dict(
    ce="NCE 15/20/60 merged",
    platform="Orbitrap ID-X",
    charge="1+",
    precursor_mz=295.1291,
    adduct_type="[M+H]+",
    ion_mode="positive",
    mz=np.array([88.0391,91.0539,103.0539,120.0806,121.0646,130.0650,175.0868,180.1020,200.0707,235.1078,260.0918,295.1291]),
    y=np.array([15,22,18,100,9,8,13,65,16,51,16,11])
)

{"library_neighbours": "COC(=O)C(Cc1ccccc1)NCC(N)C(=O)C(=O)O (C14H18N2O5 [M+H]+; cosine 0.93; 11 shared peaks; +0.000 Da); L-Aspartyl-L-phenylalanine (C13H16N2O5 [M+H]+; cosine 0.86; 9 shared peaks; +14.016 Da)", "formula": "C14H18N2O5", "diagnostic_ions": "120.0806 = phenylalanine immonium; 91.0539 = benzyl/tropylium", "rdbe": "7", "class": "Organic acids and derivatives > Carboxylic acids and derivatives > Amino acids, peptides, and analogues", "smiles": "COC(=O)C(Cc1ccccc1)NC(=O)C(N)CC(=O)O", "name": "aspartame"}
